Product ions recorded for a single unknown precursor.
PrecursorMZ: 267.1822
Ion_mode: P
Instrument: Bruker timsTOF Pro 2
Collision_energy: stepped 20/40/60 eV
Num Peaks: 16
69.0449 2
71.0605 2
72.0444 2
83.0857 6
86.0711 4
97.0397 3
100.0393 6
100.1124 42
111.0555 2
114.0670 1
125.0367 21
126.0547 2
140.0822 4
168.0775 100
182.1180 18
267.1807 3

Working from [M+H]+: M = 267.1822 - 1.0073 = 266.1749 Da.
6 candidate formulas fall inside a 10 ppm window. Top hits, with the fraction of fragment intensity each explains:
C10H23FN4O3 -1.9 ppm, 82%
C13H22N4O2 +2.4 ppm, 90%
C11H27N2O3P -3.8 ppm, 85%
C12H27ClN2O2 -4.4 ppm, 78%
C8H23ClN8 +5.6 ppm, 82%
Going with C13H22N4O2 here - most fragments fit it, +2.4 ppm off, RDBE 5.
Which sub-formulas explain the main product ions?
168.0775 C7H10N3O2+, loss of C6H13N
140.0822 C6H10N3O+, loss of C7H13NO
100.1124 C6H14N+, loss of C7H9N3O2
86.0711 C3H8N3+, loss of C10H15NO2
83.0857 C6H11+, loss of C7H12N4O2
Fragment-to-structure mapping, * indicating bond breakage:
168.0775 *C(=O)CCc1nc(N(C)C)no1
140.0822 *CCc1nc(N(C)C)no1
100.1124 *NC1(C(C)C)CC1
83.0857 *C1(C(C)C)CC1
Compound: CC(C)C1(NC(=O)CCc2nc(N(C)C)no2)CC1; Formula: C13H22N4O2
